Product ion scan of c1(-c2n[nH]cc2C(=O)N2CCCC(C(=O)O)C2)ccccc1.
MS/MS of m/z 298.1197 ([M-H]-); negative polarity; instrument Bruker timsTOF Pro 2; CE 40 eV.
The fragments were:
strong (>30%): 143.061 [C9H7N2-] 128.071 [C6H10NO2-]
medium (5-30%): 254.127 115.054
